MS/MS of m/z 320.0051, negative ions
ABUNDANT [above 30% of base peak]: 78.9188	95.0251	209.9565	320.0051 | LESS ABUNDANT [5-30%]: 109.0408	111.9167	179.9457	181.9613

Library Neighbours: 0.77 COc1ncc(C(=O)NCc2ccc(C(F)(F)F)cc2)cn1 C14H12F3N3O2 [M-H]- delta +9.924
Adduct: [M-H]-
Formula: C13H12BrN3O2
Precursor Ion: C13H11BrN3O2-
Diagnostic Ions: 78.9188 = bromide
Name: N-[(3-BROMOPHENYL)METHYL]-2-METHOXYPYRIMIDINE-5-CARBOXAMIDE
Smiles: COc1ncc(C(=O)NCc2cccc(Br)c2)cn1
Instrument: Orbitrap ID-X
Collision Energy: NCE 30%
